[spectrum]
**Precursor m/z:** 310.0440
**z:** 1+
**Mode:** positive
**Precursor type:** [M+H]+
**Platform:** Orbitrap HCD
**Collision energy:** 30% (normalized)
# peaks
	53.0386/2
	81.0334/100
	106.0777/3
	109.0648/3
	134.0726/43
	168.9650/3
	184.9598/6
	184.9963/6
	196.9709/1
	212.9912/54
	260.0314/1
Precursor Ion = C14H17BrNO2+
Formula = C14H16BrNO2
Rdbe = 7
Smiles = CCOc1ccc(Br)cc1CNCc1ccco1
